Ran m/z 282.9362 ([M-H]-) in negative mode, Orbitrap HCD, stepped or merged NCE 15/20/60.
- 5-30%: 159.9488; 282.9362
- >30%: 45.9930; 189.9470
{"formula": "C7H6Cl2N2O4S", "rdbe": "5", "groups": "nitro, sulfonamide, benzene ring, aryl chloride", "smiles": "CNS(=O)(=O)c1c(Cl)cc(Cl)cc1[N+](=O)[O-]"}
